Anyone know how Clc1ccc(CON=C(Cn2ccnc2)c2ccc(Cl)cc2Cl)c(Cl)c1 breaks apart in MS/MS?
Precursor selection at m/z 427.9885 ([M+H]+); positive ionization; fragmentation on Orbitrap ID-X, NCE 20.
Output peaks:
{"msms": [[82.0525,999,"C4H6N2+"],[427.9888,437,"C18H14Cl4N3O+"],[269.0120,169,"C11H9Cl2N3O+"],[234.0431,138,"C11H9ClN3O+"],[158.9764,58,"C7H5Cl2+"],[81.0447,56,"C4H5N2+"]]}
